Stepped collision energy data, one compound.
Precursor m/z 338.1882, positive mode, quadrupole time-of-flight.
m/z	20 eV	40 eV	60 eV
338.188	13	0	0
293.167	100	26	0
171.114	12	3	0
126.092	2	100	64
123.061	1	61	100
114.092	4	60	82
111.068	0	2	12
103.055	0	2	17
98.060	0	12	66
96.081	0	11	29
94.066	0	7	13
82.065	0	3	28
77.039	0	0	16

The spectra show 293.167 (C16H22FN2O2+) as the strongest signal at low energy, with 123.061 (C8H8F+) taking its place at high energy.
What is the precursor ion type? [M+H]+. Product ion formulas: 293.167 C16H22FN2O2+, 171.114 C8H15N2O2+, 126.092 C7H12NO+, 123.061 C8H8F+, 114.092 C6H12NO+, 111.068 C6H9NO+, 103.055 C8H7+, 98.060 C5H8NO+. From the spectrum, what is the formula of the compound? C17H24FN3O3. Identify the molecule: 1-({[(3-fluoro-4-methylphenyl)methyl]carbamoyl}methyl)-2-(methoxymethyl)pyrrolidine-2-carboxamide. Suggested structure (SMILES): COCC1(C(N)=O)CCCN1CC(=O)NCc1ccc(C)c(F)c1.
